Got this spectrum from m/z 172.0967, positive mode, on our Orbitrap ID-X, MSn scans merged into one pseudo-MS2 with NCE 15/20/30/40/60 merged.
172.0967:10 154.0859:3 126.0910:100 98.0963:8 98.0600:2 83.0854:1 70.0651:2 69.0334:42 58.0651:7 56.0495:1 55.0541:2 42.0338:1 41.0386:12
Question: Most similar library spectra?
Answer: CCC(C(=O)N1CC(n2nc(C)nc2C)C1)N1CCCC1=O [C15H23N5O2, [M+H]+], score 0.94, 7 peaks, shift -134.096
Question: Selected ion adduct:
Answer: [M+H]+
Question: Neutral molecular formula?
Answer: C8H13NO3
Question: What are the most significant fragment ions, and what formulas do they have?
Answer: 126.0910 C7H12NO+; 98.0963 C6H12N+; 69.0334 C4H5O+; 58.0651 C3H8N+; 41.0386 C3H5+
Question: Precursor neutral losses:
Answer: CH2O2 (formic acid (or H2O + CO)) to 126.0910
Question: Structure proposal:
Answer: CCC(C(=O)O)N1CCCC1=O
